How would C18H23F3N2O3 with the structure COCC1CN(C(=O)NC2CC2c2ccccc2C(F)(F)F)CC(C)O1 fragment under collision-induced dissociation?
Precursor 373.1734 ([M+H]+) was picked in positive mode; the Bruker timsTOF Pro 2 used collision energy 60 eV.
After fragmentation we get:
**LARGE** 70.066 [C4H8N+] / 84.045 [C4H6NO+] / 112.076 [C6H10NO+] / 114.092 [C6H12NO+] / 115.055 / 128.071 [C6H10NO2+] / 145.046 / 164.044 [C10H6F2+] / 165.051 [C10H7F2+]
**MEDIUM** 84.082 [C5H10N+] / 88.076 [C4H10NO+] / 94.066
Collision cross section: 182.1
